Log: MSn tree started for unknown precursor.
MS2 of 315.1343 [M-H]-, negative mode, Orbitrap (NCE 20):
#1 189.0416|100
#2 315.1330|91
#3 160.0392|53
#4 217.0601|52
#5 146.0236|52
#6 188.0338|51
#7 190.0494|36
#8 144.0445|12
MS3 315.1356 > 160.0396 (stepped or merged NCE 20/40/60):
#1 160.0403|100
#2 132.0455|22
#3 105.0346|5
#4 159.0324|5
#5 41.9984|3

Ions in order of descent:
C17H19N2O4- -(C8H13NO2)-> C9H6NO2-
Determine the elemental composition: C17H20N2O4
SMILES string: c1cccc2c(=O)[nH]n(CC3COC4(CCCCC4)O3)c(=O)c12
